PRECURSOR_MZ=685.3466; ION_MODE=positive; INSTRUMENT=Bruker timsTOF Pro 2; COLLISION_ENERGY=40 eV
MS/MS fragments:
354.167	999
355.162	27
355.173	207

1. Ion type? [2M+Na]+
2. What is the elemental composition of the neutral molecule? C19H25NO4
